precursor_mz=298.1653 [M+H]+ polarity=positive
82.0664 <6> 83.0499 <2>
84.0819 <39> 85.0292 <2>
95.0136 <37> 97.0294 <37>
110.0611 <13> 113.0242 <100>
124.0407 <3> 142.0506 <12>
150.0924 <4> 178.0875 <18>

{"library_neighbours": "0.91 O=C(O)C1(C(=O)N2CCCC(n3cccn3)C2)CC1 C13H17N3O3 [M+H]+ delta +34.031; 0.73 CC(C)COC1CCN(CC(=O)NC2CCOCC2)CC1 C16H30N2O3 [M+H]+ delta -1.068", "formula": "C15H23NO5", "fragments": "178.0875 C10H12NO2+, 113.0242 C5H5O3+, 97.0294 C5H5O2+, 95.0136 C5H3O2+, 84.0819 C5H10N+", "smiles": "O=C(O)C1(C(=O)N2CCC(OCC3CCCO3)CC2)CC1", "instrument": "Bruker timsTOF Pro 2", "collision_energy": "40 eV", "ccs": "163.6"}
